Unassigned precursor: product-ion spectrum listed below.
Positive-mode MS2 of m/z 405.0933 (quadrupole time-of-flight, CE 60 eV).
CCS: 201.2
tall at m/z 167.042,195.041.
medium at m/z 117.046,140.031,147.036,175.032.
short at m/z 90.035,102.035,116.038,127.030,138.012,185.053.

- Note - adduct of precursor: [M+H]+
- State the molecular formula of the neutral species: C19H15ClF2N4O2
- Tentative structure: O=C(NC1CCN(c2cccc(Cl)c2)C1=O)c1ccc2[nH]c(C(F)F)nc2c1
- Compound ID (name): N-[1-(3-chlorophenyl)-2-oxopyrrolidin-3-yl]-2-(difluoromethyl)-1H-1,3-benzodiazole-5-carboxamide
